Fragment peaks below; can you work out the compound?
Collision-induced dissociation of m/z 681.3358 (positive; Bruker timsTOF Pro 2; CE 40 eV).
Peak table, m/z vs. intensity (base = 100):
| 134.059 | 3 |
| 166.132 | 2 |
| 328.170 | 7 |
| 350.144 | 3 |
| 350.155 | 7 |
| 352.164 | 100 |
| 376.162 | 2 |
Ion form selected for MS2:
[2M+Na]+
Which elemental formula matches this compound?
C18H23N3O3
Canonical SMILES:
Cc1cc(C(=O)NC2CCN(C(=O)c3ccn(C)c3)CC2)c(C)o1
